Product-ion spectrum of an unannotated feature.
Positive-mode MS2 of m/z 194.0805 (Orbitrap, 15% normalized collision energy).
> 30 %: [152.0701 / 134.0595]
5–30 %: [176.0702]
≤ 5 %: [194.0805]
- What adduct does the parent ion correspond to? [M+H]+
- Top-ranked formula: C10H11NO3
- Output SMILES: c1cccc(C(=O)O)c1N(C)C(C)=O
- Proposed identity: 2-[acetyl(methyl)amino]benzoic acid
